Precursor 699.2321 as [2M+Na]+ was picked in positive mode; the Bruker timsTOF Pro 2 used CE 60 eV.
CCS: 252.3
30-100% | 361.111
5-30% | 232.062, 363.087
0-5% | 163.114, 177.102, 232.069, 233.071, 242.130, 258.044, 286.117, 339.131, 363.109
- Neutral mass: 338.1213
- So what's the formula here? C15H19FN4O2S
- Annotation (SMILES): Cn1cnnc1S(=O)(=O)N1CCCC(c2ccc(F)cc2)CC1
